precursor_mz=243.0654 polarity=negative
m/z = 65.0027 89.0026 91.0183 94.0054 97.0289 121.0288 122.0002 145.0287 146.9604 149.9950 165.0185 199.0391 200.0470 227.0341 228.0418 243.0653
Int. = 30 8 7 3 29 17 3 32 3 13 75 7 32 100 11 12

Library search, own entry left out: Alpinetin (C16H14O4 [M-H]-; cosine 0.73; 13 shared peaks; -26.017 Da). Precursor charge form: [M-H]-. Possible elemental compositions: C9H13ClN4O2 (-0.1 ppm), C8H13N4O3P (+0.6 ppm), C14H12O4 (-3.6 ppm), C7H17FN2O2S2 (+4.6 ppm); 11 CHNOPSFCl formulas within 5 ppm. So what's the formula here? C14H12O4. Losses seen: C6H6 (benzene) to 165.0185. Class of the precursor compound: Benzene and substituted derivatives. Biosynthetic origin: Polyketides; Phloroglucinols. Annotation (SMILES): COc1cc(O)c(C(=O)c2ccccc2)c(O)c1. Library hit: Cotoin. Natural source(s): Garcinia virgata. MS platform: Orbitrap ID-X. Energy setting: NCE 45.
